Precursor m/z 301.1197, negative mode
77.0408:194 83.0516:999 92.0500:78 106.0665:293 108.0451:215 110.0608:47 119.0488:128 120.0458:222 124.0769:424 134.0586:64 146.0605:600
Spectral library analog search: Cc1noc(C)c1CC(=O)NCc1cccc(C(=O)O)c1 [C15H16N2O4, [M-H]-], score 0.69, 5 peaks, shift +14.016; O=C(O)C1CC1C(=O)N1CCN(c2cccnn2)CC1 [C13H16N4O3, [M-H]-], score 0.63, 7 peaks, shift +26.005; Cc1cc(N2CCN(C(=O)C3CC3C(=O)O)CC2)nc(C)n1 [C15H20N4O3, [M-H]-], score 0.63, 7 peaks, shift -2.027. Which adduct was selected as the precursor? [M-H]-. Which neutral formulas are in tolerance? C16H18N2O4 (+1.1 ppm), C19H17F3 (-4.2 ppm), C10H19N6O3P (+4.5 ppm), C10H20F2N2O6 (-6.5 ppm), C9H23FN4O2S2 (+7.7 ppm); 41 CHNOPSFCl formulas within 10 ppm. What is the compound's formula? C16H18N2O4. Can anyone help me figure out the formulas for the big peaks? 146.0605 C9H8NO-; 124.0769 C7H10NO-; 120.0458 C7H6NO-; 108.0451 C6H6NO-; 106.0665 C7H8N-. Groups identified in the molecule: carboxylic acid, amide, benzene ring. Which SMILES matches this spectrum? Cc1noc(C)c1CCCNC(=O)c1cccc(C(=O)O)c1. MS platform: Bruker timsTOF Pro 2. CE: 40 eV. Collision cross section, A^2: 179.6.
